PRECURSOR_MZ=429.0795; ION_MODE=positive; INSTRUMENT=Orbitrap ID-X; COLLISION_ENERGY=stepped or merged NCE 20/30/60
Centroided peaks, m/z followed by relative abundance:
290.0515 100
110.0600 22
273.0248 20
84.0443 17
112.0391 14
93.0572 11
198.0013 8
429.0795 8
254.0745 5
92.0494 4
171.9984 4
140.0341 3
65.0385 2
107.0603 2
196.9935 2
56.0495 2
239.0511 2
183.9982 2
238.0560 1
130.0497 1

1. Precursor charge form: [M+H]+
2. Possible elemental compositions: C12H21ClF4N4O2S2 (-2.0 ppm), C19H19Cl2F5O (-2.5 ppm), C20H17ClN4O3S (+2.9 ppm), C16H22ClFO8S (+3.3 ppm), C11H18F5N4O4PS (+3.7 ppm); 166 CHNOPSFCl formulas within 5 ppm
3. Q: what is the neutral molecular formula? C20H17ClN4O3S
4. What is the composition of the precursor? C20H18ClN4O3S+
5. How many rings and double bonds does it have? 14
6. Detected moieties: amide; imide; benzene ring; pyridine; thiazole; aryl chloride
7. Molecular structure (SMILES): Cc1c(Cl)ccc2sc(N(Cc3ccccn3)C(=O)CN3C(=O)CCC3=O)nc12
